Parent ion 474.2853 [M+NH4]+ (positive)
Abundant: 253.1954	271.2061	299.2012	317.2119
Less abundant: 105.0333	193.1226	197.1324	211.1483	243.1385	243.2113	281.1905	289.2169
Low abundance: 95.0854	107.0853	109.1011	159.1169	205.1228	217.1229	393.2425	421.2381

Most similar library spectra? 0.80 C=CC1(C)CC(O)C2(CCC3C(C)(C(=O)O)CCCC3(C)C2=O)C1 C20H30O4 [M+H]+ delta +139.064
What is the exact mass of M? 456.2512
Deduce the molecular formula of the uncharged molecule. C27H36O6
PRECURSOR_FORMULA: C27H40NO6+
Write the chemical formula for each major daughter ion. 317.2119 C20H29O3+; 299.2012 C20H27O2+; 271.2061 C19H27O+
Do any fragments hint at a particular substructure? 105.0333 = benzoyl
Compound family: Prenol lipids / Diterpenoids
SMILES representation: C=C1C(O)C(OC(=O)c2ccccc2)C2C(C)(C(=O)O)CCCC2(C)C1CCC(C)=CCO
Instrument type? Orbitrap ID-X
Collision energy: 20% (normalized)
